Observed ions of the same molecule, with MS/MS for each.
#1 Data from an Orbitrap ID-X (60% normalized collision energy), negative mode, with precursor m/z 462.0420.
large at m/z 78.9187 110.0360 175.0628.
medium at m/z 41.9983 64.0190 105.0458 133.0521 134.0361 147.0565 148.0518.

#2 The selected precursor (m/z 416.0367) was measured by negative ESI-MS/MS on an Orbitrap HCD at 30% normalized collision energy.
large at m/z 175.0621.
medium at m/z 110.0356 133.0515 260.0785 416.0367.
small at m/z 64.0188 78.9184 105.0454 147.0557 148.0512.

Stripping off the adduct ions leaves 417.0438 from 462.0420 as [M+HCOO]-; 417.0440 from 416.0367 as [M-H]-.
FORMULA: C17H16BrN5O3
FRAGMENTS: from the [M+HCOO]- precursor, 175.0628 C8H7N4O-, 134.0361 C6H4N3O-, 133.0521 C6H5N4-, 78.9187 Br-, 64.0190 C4H2N-
SMILES: Cc1c(C(=O)NCC(O)c2cccc(Br)c2)cnn1-c1ccc(=O)[nH]n1
